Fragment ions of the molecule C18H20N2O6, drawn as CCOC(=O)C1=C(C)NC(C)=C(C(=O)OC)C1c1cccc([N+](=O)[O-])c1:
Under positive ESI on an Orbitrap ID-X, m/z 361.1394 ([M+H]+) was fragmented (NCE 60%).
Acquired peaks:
mz,intensity,formula
210.0919,100,C14H12NO+
67.0177,90,C4H3O+
209.0842,87,
226.0869,78,C14H12NO2+
99.0439,62,C5H7O2+
182.0967,53,
254.0818,43,C15H12NO3+
168.0811,42,C12H10N+
180.0812,42,
208.0759,41,
181.0893,38,
166.0866,34,C9H12NO2+
168.0571,33,C12H8O+
84.0444,33,C4H6NO+
211.0994,33,C14H13NO+
255.0875,30,
